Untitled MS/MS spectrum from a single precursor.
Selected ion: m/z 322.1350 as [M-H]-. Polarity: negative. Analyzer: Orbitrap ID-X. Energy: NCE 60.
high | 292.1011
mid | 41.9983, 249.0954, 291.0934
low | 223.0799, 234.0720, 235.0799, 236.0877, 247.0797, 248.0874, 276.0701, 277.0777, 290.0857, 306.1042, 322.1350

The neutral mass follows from [M-H]- as 322.1350 + 1.0073 = 323.1423 Da.
Formula: C19H18FN3O, -3.4 ppm, RDBE 12 (one of 17 candidates at 5 ppm).
Sub-formulas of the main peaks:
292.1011 C18H13FN2O-, loss of CH4N
291.0934 C18H12FN2O-, loss of methylamine (CH5N)
290.0857 C18H11FN2O-, loss of CH6N
249.0954 C17H12FN-, loss of C2H5N2O
248.0874 C17H11FN-, loss of C2H6N2O
223.0799 C15H10FN-, loss of C4H7N2O
41.9983 CNO-, loss of C18H17FN2; cyanate
Rough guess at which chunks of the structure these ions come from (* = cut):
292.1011 *Cc1ccc(-c2[nH]c3cc(F)cc4c3c2CCNC4=O)cc1
291.0934 *Cc1ccc(-c2[nH]c3cc(F)cc4c3c2CCNC4=O)cc1
Final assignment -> Rucaparib, C19H18FN3O, CNCc1ccc(-c2[nH]c3cc(F)cc4c3c2CCNC4=O)cc1
